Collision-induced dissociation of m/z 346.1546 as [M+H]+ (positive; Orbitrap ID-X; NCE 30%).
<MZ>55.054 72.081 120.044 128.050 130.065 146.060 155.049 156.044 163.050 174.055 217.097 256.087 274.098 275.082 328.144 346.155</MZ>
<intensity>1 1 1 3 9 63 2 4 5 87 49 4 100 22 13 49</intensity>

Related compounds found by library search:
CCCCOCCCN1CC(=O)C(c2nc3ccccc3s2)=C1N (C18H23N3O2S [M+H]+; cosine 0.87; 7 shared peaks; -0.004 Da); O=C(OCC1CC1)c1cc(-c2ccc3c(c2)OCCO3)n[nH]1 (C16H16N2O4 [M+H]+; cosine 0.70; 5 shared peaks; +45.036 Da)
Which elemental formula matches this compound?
C21H19N3O2
What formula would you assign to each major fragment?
328.144 C21H18N3O+; 275.082 C17H11N2O2+; 274.098 C17H12N3O+; 217.097 C12H13N2O2+; 174.055 C10H8NO2+; 163.050 C8H7N2O2+; 146.060 C9H8NO+; 130.065 C9H8N+
Functional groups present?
amide, benzene ring, pyridine
Which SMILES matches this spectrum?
CCC1COC(c2ccccc2NC(=O)c2ccc3ccccc3n2)=N1
